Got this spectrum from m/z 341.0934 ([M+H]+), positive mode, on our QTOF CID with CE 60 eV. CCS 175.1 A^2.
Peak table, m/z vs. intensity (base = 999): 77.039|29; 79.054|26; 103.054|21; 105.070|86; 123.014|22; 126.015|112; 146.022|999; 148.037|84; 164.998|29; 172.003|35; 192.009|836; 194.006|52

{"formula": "C16H15F3N2OS", "smiles": "O=C(CSc1ccc(C(F)(F)F)cn1)NCCc1ccccc1", "name": "N-(2-phenylethyl)-2-{[5-(trifluoromethyl)pyridin-2-yl]sulfanyl}acetamide"}
